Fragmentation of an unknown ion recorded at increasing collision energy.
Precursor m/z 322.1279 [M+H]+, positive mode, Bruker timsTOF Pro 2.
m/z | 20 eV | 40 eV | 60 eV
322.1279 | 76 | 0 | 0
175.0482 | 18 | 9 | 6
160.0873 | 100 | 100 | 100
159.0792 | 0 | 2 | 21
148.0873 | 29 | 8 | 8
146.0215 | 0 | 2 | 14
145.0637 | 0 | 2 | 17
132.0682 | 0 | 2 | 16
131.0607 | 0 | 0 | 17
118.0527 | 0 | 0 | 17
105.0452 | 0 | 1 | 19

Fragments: 175.0482 C7H6F3N2+; 160.0873 C9H10N3+; 159.0792 C9H9N3+; 148.0873 C8H10N3+; 146.0215 C6H3F3N+; 145.0637 C8H7N3+; 131.0607 C8H7N2+; 105.0452 C6H5N2+
Formula: C15H14F3N5
Smiles: Cc1nn(C)c2ncc(CNc3cc(C(F)(F)F)ccn3)cc12
